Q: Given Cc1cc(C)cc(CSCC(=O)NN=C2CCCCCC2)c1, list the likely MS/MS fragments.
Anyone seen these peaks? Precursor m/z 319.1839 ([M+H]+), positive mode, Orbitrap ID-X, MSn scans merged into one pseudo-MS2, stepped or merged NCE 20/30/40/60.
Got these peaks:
319.184 / 42%; 127.123 / 15%; 119.085 / 100%; 115.054 / 7%; 110.096 / 4%; 104.062 / 7%; 103.054 / 5%; 95.049 / 6%; 91.054 / 29%; 79.054 / 4%; 78.046 / 6%; 77.038 / 8%; 65.039 / 12%; 51.023 / 4%
